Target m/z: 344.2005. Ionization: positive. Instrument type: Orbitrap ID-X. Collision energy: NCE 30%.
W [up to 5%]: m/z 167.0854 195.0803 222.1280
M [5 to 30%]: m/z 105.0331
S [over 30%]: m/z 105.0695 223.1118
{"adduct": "[M+H]+", "formula": "C24H25NO", "smiles": "CC(c1ccccc1)N1CCC1C(O)(c1ccccc1)c1ccccc1"}
